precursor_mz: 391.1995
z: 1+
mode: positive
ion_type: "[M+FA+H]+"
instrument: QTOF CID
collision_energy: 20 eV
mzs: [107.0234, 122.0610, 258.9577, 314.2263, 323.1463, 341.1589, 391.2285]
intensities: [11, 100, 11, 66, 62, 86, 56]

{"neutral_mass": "344.1848", "formula": "C18H24N4O3", "groups": "alcohol, methoxy, tertiary amine, pyridine, piperidine", "smiles": "COc1ccncc1CN1CCCC(O)(Cc2nc(C3CC3)no2)C1"}
